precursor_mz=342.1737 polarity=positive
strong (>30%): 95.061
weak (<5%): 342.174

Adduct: [M+H]+
Candidate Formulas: C16H25FN3O2P (-1.2 ppm), C15H29F2NOS2 (+1.6 ppm), C18H20FN5O (+3.6 ppm), C14H31NO4S2 (-8.9 ppm); 36 CHNOPSFCl formulas within 10 ppm
Formula: C18H20FN5O
Groups: amide, tertiary amine, nitrile, benzene ring, pyrrolidine, pyrazole
Smiles: Cn1cc(CN2CC(F)CC2CNC(=O)c2ccc(C#N)cc2)cn1
Instrument: Bruker timsTOF Pro 2
Collision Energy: 20/40/60 eV combined
Ccs: 185.5
